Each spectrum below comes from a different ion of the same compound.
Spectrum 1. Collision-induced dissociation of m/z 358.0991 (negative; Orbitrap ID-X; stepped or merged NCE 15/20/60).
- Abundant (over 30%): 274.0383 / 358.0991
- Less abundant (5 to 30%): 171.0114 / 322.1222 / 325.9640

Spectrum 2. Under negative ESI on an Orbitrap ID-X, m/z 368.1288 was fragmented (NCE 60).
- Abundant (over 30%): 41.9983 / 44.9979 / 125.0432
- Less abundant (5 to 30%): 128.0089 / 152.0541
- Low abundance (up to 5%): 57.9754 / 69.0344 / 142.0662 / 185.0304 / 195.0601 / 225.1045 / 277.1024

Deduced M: 323.1297 from 358.0991 as [M+Cl]-, 323.1306 from 368.1288 as [M+HCOO]-.
1. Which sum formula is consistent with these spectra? C15H21N3O3S
2. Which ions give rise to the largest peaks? from the [M+Cl]- precursor, 322.1222 C15H20N3O3S-
3. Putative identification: 1-(4-cyclopentyl-1,3-thiazole-5-carbonyl)-4-hydroxypiperidine-4-carboxamide
4. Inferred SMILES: NC(=O)C1(O)CCN(C(=O)c2scnc2C2CCCC2)CC1
